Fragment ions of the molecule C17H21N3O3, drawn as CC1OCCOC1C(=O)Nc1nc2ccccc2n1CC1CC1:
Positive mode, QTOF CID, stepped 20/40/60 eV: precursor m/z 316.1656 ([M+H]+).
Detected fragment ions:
101.0604: 6% [C5H9O2+]; 134.0720: 11% [C7H8N3+]; 146.0719: 14% [C8H8N3+]; 160.0514: 12% [C8H6N3O+]; 172.0876: 3% [C10H10N3+]; 188.1191: 10% [C11H14N3+]; 214.0984: 14% [C12H12N3O+]; 262.1195: 11% [C13H16N3O3+]; 274.1195: 4% [C14H16N3O3+]; 288.1717: 4% [C16H22N3O2+]; 316.1667: 100% [C17H22N3O3+]
CCS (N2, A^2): 173.3
